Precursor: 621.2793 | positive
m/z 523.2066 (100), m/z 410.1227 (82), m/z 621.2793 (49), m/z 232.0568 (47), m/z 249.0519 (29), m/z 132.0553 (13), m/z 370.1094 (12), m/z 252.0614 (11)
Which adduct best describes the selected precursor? [M+H]+. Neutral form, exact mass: 620.2723. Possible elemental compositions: C33H35F3N6O3 (-0.4 ppm), C23H47ClF5N4O3PS (+0.8 ppm), C32H43Cl2FN4O3 (+3.9 ppm); 323 CHNOPSFCl formulas within 5 ppm. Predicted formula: C33H35F3N6O3. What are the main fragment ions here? 523.2066 C27H26F3N6O2+, 410.1227 C21H15F3N5O+, 132.0553 C7H6N3+. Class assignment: Organoheterocyclic compounds > Benzimidazoles. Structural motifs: amide; alcohol; benzene ring; imidazole; pyrazole; trifluoromethyl. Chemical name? IRAK inhibitor 4. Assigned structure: CC(C)CCNC(=O)c1ccc2c(c1)nc(Nc1n[nH]c3ccc(-c4ccccc4OC(F)(F)F)cc13)n2C1CCC(O)CC1. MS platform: Orbitrap ID-X. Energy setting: merged NCE 20/45/60.
